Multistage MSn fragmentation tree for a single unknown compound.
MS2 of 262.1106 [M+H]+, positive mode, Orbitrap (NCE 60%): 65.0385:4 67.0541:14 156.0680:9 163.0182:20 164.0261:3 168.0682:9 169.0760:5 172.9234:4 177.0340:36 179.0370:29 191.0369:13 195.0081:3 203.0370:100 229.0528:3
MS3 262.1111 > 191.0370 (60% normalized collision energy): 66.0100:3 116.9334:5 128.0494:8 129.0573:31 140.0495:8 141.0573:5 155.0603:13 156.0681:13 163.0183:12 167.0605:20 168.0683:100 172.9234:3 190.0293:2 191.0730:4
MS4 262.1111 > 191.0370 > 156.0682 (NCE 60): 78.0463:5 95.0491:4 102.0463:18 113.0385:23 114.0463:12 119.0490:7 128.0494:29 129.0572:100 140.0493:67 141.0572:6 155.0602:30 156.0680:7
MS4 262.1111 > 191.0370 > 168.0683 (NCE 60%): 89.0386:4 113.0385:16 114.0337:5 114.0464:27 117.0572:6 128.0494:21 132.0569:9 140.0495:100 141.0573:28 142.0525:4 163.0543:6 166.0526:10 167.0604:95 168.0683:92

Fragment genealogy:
C14H17ClN3+ -(C4H9N)-> C10H8ClN2+ -(Cl)-> C10H8N2+
FORMULA	C14H16ClN3
SMILES	NC(CNc1ccnc2cc(Cl)ccc12)C1CC1
